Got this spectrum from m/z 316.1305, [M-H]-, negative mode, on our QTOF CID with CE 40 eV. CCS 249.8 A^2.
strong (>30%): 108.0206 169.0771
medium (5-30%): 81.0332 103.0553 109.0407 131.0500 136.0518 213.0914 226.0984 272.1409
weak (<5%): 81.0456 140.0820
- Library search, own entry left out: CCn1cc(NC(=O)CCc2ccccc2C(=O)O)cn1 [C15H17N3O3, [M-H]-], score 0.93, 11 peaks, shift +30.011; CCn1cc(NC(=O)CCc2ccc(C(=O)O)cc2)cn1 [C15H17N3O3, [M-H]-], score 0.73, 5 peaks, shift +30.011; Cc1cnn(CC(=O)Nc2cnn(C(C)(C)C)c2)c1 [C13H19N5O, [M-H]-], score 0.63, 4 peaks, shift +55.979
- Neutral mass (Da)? 317.1376
- Candidate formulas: C16H19N3O4 (+0.7 ppm), C9H19N9O2S (-1.5 ppm), C9H16F5N7 (-3.0 ppm), C16H20ClN5 (-9.3 ppm); 42 CHNOPSFCl formulas within 10 ppm
- Molecular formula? C16H19N3O4
- Annotated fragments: 272.1409 C15H18N3O2-; 131.0500 C9H7O-; 108.0206 C4H2N3O-
- What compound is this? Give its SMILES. COCCn1cc(NC(=O)CCc2ccccc2C(=O)O)cn1
